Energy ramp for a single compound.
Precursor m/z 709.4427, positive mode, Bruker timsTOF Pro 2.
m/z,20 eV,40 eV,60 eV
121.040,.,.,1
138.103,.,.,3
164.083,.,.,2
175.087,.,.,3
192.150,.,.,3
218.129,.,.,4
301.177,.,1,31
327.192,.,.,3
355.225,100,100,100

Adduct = [2M+H]+
Fragments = 355.225 C19H27N6O+, 301.177 C15H21N6O+
Formula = C19H26N6O
Smiles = CC(C)c1nnc2n1CCN(C(=O)c1ccnc(NC3CCC3)c1)C2C
